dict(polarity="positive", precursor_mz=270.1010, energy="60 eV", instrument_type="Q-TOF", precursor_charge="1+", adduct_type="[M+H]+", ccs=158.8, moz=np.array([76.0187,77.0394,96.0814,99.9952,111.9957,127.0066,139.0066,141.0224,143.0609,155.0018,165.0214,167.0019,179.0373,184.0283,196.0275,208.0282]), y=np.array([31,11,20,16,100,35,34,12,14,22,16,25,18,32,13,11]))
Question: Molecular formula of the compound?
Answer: C12H16ClN3O2
Question: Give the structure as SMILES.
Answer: CC(O)C1CCCN1c1ncc(C(N)=O)cc1Cl
